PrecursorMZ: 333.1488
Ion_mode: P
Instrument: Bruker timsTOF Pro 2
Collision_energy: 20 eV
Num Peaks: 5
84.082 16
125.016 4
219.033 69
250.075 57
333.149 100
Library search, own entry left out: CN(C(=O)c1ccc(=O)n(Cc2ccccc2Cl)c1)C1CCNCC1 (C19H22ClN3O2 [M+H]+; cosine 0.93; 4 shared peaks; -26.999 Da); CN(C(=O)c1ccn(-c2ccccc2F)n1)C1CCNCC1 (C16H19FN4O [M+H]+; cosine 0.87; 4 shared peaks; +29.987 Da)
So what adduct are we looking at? [M+H]+
Based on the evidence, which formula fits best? C17H21ClN4O
Substructure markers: 125.016 = chlorobenzyl; 84.082 = tetrahydropyridinium (piperidine type)
Which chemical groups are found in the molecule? amide; secondary amine; benzene ring; piperidine; pyrazole; aryl chloride
SMILES: CN(C(=O)c1cnn(Cc2ccccc2Cl)c1)C1CCNCC1
